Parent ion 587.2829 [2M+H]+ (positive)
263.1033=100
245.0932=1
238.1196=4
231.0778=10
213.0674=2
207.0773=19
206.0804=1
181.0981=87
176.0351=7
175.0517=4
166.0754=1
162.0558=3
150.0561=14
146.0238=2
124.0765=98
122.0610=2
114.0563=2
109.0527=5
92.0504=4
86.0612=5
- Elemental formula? C14H19N3O4
- Note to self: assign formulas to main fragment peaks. 231.0778 C12H11N2O3+; 207.0773 C10H11N2O3+; 181.0981 C9H13N2O2+; 176.0351 C9H6NO3+; 150.0561 C8H8NO2+; 124.0765 C7H10NO+; 92.0504 C6H6N+; 86.0612 C4H8NO+
- What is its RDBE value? 7
- Assigned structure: CCC(=O)NCC(=O)Nc1cc(C(=O)NC)ccc1OC
- Instrument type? Bruker timsTOF Pro 2
- Energy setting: 60 eV
- Collision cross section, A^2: 226.3
